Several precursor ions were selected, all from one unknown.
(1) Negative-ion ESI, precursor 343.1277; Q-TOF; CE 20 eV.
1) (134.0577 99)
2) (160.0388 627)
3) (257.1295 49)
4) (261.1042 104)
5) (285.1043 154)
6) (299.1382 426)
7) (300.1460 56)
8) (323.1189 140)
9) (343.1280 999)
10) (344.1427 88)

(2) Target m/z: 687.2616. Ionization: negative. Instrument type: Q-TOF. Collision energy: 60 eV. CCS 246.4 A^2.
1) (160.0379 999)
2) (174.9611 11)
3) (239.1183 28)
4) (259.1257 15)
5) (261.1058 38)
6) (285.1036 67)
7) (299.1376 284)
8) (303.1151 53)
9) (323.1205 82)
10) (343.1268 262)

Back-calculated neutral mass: 344.1350 from 343.1277 as [M-H]-, 344.1344 from 687.2616 as [2M-H]-.
Q: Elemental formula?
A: C16H19F3N2O3
Q: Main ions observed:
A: from the [2M-H]- precursor, 303.1151 C16H16FN2O3-; 299.1376 C15H18F3N2O-; 160.0379 C7H5F3N-
Q: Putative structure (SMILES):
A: Cc1ncc(C(F)(F)F)cc1C(=O)N1CCCC(CC(=O)O)CC1
